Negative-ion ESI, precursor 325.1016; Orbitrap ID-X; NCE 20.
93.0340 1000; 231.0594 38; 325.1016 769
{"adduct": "[M-H]-", "neutral_mass": "326.1089", "candidate_formulas": "C18H18N2O2S (-0.1 ppm), C17H20ClFO3 (+1.2 ppm), C11H18N8S2 (-2.2 ppm), C9H18F4N2O6 (-3.7 ppm); 30 CHNOPSFCl formulas within 5 ppm", "formula": "C18H18N2O2S", "groups": "amide, nitrile, benzene ring, thiophene", "smiles": "N#Cc1c(NC(=O)CCOc2ccccc2)sc2c1CCCC2"}
